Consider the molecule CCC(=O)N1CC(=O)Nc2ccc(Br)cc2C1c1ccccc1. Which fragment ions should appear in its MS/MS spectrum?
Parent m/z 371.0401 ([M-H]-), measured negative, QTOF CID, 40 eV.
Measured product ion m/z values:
78.9191:100 169.9609:9 225.9859:15 285.9859:36 297.9913:8
Ion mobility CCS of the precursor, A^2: 179.7
